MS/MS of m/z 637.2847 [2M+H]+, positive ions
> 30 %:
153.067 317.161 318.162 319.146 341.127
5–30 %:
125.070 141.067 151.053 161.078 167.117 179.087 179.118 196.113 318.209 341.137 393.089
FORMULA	C17H19FN2O3
FRAGMENTS	179.118 C10H15N2O+, 179.087 C11H12FO+, 167.117 C9H15N2O+
GROUPS	urea; benzene ring; furan; aryl fluoride
SMILES	c1(C2OCCC2CNC(=O)NCc2ccoc2)ccc(F)cc1
INSTRUMENT	Bruker timsTOF Pro 2
COLLISION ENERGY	40 eV
CCS	240.1
